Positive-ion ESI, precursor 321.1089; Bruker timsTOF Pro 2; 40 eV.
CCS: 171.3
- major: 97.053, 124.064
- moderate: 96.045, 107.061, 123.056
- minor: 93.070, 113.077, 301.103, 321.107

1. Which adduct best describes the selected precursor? [M+H]+
2. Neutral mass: 320.1006
3. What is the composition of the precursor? C13H19F2N2O3S+
4. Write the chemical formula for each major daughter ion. 124.064 C6H8N2O+, 123.056 C6H7N2O+, 113.077 C7H10F+, 107.061 C6H7N2+, 96.045 C5H6NO+
5. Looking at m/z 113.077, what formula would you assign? C7H10F+
6. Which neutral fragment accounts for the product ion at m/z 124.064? C7H11F2O2S
7. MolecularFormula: C13H18F2N2O3S
8. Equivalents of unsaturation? 5
9. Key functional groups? sulfonamide, pyridine
10. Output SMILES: Cc1cc(NS(=O)(=O)CC2CCCC(F)(F)C2)c[nH]c1=O
11. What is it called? 1-(3,3-difluorocyclohexyl)-N-(5-methyl-6-oxo-1,6-dihydropyridin-3-yl)methanesulfonamide
